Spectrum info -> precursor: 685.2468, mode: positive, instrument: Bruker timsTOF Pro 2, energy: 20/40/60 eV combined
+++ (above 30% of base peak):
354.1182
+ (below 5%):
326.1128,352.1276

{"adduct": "[2M+Na]+", "formula": "C15H17N5O4"}
